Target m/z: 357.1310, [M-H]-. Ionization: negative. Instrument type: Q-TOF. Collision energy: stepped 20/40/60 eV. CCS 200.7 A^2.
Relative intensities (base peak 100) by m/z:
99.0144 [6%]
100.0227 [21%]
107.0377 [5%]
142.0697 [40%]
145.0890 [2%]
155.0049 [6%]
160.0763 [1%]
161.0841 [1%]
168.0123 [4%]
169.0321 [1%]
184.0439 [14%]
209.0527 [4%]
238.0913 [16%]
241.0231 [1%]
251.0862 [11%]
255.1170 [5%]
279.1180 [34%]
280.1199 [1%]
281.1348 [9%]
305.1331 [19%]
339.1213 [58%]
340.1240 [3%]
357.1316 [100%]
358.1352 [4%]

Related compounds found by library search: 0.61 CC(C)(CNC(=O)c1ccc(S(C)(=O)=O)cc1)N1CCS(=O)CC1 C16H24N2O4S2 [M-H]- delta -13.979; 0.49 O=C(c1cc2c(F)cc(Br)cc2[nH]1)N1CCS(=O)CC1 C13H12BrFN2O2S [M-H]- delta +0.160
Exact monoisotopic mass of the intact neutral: 358.1385
Possible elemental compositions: C16H26N2O3S2 (-0.6 ppm), C16H21ClF2N4O (+3.0 ppm), C10H23ClN6O6 (+4.2 ppm), C11H21ClF6N4 (+6.7 ppm); 86 CHNOPSFCl formulas within 10 ppm
MolecularFormula: C16H26N2O3S2
Give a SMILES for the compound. CCS(=O)(=O)c1ccc(NCC(C)(C)N2CCS(=O)CC2)cc1
Which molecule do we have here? 4-(1-{[4-(ethanesulfonyl)phenyl]amino}-2-methylpropan-2-yl)-1lambda4-thiomorpholin-1-one
